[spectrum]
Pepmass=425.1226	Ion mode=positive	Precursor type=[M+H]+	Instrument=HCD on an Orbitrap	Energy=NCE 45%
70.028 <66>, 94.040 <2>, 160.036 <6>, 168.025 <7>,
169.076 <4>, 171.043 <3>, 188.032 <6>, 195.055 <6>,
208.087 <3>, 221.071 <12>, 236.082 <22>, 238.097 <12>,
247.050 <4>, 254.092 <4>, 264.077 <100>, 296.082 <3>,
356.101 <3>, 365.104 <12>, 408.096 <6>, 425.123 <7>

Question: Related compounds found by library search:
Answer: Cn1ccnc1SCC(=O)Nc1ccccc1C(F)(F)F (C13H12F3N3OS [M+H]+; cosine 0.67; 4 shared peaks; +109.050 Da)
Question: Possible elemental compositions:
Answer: C22H15F3N4O2 (+1.4 ppm), C19H31Cl2O2PS (-1.5 ppm), C18H23F3O6S (-3.3 ppm), C15H27ClF2O7S (+4.5 ppm); 124 CHNOPSFCl formulas within 5 ppm
Question: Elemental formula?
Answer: C22H15F3N4O2
Question: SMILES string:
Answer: Nc1nccc(Oc2ccc3c(C(=O)Nc4cccc(C(F)(F)F)c4)cccc3c2)n1
